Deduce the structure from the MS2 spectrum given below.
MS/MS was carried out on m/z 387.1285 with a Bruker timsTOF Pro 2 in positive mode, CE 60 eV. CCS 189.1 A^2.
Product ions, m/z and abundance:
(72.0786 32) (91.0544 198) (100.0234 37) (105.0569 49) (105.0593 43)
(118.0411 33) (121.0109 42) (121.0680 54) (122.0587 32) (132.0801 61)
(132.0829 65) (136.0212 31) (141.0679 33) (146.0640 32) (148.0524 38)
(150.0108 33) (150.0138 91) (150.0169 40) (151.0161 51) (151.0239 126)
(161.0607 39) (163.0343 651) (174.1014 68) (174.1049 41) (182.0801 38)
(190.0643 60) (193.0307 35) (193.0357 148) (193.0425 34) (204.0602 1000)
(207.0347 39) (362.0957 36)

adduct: [M+Na]+
formula: C19H19F3N2O2
groups: amide, benzene ring, piperidine, trifluoromethyl
smiles: O=C(NCC(=O)N1CCCC(C(F)(F)F)C1)c1ccc2ccccc2c1
